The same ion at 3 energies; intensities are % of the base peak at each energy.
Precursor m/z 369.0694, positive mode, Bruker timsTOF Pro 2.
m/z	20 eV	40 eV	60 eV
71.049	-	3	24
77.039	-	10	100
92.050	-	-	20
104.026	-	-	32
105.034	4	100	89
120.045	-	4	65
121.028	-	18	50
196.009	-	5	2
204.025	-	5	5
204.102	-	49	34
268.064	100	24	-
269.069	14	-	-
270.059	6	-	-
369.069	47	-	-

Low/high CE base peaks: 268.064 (C12H14NO4S+) / 77.039 (C6H5+).
Adduct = [M+H]+
Formula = C14H16N4O4S2
Smiles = O=C(Nc1nncs1)c1ccc(S(=O)(=O)NCC2CCCO2)cc1
